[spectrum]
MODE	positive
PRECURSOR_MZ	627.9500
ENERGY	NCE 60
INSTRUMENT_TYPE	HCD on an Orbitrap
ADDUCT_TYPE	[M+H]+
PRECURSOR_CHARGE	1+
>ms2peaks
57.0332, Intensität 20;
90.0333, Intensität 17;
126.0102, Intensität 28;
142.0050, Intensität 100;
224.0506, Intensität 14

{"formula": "C24H17BrCl2FN3O5S", "precursor_ion": "C24H18BrCl2FN3O5S+", "groups": "amide; nitrile; sulfonamide; benzene ring; aryl fluoride; aryl chloride; aryl bromide", "smiles": "CCC(=O)NS(=O)(=O)c1ccc(NC(=O)Cc2ccc(Br)c(Oc3cc(Cl)cc(C#N)c3)c2F)c(Cl)c1", "name": "Elsulfavirine"}
